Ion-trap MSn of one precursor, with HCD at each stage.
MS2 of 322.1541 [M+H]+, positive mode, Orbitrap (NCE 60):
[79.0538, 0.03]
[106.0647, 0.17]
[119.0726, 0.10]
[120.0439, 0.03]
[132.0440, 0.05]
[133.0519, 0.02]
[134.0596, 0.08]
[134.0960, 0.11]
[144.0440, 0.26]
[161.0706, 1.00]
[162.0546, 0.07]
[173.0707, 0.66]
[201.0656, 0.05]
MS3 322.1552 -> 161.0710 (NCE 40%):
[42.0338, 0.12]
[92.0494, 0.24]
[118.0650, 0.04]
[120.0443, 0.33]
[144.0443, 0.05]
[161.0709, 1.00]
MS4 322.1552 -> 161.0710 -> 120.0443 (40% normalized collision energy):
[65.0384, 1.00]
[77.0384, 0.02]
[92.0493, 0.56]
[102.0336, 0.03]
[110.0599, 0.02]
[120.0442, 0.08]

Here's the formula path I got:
C19H20N3O2+ -(C10H11NO)-> C9H9N2O+ -(C2H3N)-> C7H6NO+
formula: C19H19N3O2
smiles: CCc1ccccc1NC(=O)COc1nc(C)nc2ccccc12
